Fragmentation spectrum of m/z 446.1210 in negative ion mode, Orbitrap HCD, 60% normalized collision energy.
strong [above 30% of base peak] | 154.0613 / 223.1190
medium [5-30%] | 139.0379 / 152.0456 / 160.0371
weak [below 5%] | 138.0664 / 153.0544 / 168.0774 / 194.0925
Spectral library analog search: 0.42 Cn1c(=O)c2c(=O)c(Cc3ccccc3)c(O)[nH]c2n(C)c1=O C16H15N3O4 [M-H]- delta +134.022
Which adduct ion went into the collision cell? [M+Cl]-
Formula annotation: C18H20F3N5O3
How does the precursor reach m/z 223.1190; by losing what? C8H5ClF3NO
Double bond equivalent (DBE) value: 10
Proposed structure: COc1cc(N2CCN(C(=O)Nc3cccc(C(F)(F)F)c3)CC2)nc(OC)n1
